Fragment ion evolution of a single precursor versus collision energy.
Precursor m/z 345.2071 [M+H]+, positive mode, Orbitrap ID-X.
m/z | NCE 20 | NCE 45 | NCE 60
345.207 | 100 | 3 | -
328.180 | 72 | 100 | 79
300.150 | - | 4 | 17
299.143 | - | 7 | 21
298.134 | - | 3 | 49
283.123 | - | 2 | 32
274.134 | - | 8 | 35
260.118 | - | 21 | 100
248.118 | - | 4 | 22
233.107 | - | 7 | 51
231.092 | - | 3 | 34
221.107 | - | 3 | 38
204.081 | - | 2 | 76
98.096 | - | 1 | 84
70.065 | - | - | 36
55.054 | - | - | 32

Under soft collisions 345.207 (C22H25N4+) leads; under hard collisions 260.118 (C17H14N3+) leads.
fragments	328.180 C22H22N3+, 300.150 C20H18N3+, 298.134 C20H16N3+, 283.123 C20H15N2+, 274.134 C18H16N3+, 260.118 C17H14N3+, 248.118 C16H14N3+, 233.107 C16H13N2+
formula	C22H24N4
smiles	NCC1CCN(c2cnc(-c3ccccc3)c(-c3ccccc3)n2)CC1
name	1-(5,6-DIPHENYL-2-PYRAZINYL)-4-PIPERIDINEMETHANAMINE
